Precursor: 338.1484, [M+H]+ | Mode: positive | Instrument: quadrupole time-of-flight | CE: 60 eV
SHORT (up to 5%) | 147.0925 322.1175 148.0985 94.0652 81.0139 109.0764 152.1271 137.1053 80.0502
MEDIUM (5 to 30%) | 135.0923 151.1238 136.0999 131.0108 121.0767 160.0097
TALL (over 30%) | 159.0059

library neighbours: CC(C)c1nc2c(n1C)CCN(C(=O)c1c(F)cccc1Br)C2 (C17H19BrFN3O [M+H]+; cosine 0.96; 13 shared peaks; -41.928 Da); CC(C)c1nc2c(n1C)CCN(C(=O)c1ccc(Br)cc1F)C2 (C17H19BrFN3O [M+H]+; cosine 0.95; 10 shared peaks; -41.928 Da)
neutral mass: 337.1402
candidate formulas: C9H20ClF4N7 (+1.9 ppm), C16H23ClF3NO (-2.7 ppm), C17H18F3N3O (+2.7 ppm), C11H20FN5O6 (+4.0 ppm), C13H25FN3O2PS (+6.6 ppm); 50 CHNOPSFCl formulas within 10 ppm
formula: C17H18F3N3O
smiles: CC(C)c1nc2c(n1C)CCN(C(=O)c1c(F)cc(F)cc1F)C2
name: 1-methyl-2-(propan-2-yl)-5-(2,4,6-trifluorobenzoyl)-1H,4H,5H,6H,7H-imidazo[4,5-c]pyridine
